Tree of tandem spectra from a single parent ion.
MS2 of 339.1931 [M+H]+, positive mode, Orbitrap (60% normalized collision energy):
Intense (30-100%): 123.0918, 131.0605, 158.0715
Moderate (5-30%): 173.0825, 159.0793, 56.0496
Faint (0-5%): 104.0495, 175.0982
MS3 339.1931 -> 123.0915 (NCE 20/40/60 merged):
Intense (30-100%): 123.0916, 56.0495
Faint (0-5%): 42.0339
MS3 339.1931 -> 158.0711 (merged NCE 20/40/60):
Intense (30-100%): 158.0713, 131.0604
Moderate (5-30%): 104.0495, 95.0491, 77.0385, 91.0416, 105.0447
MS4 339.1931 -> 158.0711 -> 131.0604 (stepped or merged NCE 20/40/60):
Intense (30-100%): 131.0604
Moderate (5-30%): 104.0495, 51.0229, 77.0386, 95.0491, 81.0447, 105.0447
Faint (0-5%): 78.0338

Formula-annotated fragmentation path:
C18H23N6O+ -(C11H12N4O)-> C7H11N2+
C18H23N6O+ -(C9H15N3O)-> C9H8N3+ -(CHN)-> C8H7N2+
Q: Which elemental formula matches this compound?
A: C18H22N6O
Q: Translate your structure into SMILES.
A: Cc1nn(C)c(C)c1CCC(=O)NCc1ccc(-n2ccnc2)nc1
